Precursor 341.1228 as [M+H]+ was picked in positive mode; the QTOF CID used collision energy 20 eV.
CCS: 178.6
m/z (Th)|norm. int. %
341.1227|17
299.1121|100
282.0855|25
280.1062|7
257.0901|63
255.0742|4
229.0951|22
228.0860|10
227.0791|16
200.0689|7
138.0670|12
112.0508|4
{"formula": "C15H15F3N4O2", "fragments": "299.1121 C13H14F3N4O+, 257.0901 C12H12F3N2O+, 255.0742 C12H10F3N2O+, 229.0951 C11H12F3N2+, 227.0791 C11H10F3N2+, 200.0689 C10H9F3N+, 112.0508 C4H6N3O+", "rdbe": "9", "groups": "amide, aniline nitrogen, benzene ring, piperazine, trifluoromethyl", "smiles": "c1(C(=O)N2CCN(c3cccc(C(F)(F)F)c3)CC2)noc(C)n1"}
